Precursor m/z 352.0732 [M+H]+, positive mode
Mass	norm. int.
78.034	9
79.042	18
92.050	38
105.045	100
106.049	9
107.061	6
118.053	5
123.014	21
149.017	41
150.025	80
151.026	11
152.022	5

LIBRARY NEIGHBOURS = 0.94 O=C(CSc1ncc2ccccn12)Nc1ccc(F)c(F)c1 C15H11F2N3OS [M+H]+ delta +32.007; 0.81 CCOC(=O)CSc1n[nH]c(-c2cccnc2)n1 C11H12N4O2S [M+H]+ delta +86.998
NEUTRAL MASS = 351.0653
FORMULA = C16H12F3N3OS
FRAGMENTS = 118.053 C7H6N2+
RDBE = 11
SMILES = CC(Sc1ncc2ccccn12)C(=O)Nc1ccc(F)c(F)c1F
INSTRUMENT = Bruker timsTOF Pro 2
COLLISION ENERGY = 60 eV
CCS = 176.8
